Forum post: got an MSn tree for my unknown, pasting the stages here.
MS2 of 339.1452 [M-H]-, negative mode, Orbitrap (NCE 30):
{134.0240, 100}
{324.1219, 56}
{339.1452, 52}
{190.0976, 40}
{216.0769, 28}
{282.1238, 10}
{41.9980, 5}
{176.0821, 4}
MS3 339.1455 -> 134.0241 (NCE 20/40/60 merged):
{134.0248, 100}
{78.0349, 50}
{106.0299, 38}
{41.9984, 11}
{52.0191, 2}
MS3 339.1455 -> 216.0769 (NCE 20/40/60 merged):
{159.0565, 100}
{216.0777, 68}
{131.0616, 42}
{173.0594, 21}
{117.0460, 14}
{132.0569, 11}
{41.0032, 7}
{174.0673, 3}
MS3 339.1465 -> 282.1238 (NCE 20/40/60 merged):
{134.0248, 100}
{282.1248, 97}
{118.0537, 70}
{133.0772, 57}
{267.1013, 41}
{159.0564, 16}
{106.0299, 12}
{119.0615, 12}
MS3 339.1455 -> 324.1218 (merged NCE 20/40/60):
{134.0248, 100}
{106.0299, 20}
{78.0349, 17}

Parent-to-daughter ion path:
C18H19N4O3- -(C11H15N3O)-> C7H4NO2-
C18H19N4O3- -(C7H9NO)-> C11H10N3O2-
C18H19N4O3- -(C2H3NO)-> C16H16N3O2-
C18H19N4O3- -(CH3)-> C17H16N4O3-
formula: C18H20N4O3
smiles: COc1ccc(NC(=O)Cn2c(C)cc(-c3nnc(C)o3)c2C)cc1
name: 2-[2,5-dimethyl-3-(5-methyl-1,3,4-oxadiazol-2-yl)-1H-pyrrol-1-yl]-N-(4-methoxyphenyl)acetamide
